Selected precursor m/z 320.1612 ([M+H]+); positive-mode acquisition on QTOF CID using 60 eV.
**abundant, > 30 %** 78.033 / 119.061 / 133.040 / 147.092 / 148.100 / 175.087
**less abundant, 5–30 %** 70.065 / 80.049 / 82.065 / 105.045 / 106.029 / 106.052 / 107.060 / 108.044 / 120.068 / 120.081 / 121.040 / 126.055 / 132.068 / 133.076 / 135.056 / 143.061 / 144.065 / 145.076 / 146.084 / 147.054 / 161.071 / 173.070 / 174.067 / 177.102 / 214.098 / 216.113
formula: C16H21N3O4
smiles: COC(=O)C1CC(O)CN1C(=O)c1ccc(N2CCCC2)nc1
